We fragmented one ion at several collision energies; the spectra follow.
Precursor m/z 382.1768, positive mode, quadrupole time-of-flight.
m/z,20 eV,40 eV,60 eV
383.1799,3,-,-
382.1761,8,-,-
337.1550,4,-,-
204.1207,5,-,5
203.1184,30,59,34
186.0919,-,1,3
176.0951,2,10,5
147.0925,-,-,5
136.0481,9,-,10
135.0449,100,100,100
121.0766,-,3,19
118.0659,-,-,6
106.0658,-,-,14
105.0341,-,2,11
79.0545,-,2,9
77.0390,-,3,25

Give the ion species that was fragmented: [M+H]+. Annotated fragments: 203.1184 C12H15N2O+; 135.0449 C8H7O2+; 121.0766 C7H9N2+; 106.0658 C7H8N+; 105.0341 C7H5O+; 77.0390 C6H5+. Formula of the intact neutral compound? C21H23N3O4. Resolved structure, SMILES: CC(Nc1ccc(N2CCCC2=O)cc1)C(=O)NCc1ccc2c(c1)OCO2.
